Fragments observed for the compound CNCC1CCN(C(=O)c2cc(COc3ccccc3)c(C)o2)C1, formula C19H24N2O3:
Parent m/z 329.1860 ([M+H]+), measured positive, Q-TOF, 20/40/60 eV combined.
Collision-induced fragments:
#m/z  relative abundance
329.186  90
235.145  13
215.071  49
141.102  100
128.062  4
122.036  30
121.029  14
94.042  69
84.081  2
82.065  8
66.047  3
65.039  3
Collision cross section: 187.2
